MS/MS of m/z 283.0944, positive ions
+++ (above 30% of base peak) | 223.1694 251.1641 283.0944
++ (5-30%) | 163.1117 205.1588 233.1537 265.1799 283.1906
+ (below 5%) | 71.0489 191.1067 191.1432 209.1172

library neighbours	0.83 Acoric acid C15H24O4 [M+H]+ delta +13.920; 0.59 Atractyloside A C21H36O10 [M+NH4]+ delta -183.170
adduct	[M+Na]+
formula	C15H16O4
rdbe	8
instrument	Orbitrap ID-X
collision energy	NCE 20%
